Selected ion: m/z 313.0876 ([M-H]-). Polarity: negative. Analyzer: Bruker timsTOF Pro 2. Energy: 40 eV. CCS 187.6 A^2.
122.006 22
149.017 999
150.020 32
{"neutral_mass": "314.0950", "formula": "C14H14N6OS", "smiles": "O=C(NCc1nnc2n1CCC2)Nc1nc2ccccc2s1"}
